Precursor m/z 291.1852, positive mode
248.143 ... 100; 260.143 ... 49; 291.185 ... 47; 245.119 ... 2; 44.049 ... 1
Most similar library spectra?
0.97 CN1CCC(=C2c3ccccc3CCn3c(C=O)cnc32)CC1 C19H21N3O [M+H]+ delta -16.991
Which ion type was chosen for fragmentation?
[M+H]+
Candidate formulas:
C12H23F5N2 (-0.7 ppm), C20H22N2 (-1.3 ppm), C7H21F3N8O (-3.9 ppm); 5 CHNOPSFCl formulas within 5 ppm
Candidate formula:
C20H22N2
Detected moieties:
tertiary amine; benzene ring; pyridine
Name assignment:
Azatadine
In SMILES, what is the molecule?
CN1CCC(=C2c3ccccc3CCc3cccnc32)CC1
Instrument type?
Orbitrap ID-X
CE:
20% (normalized)
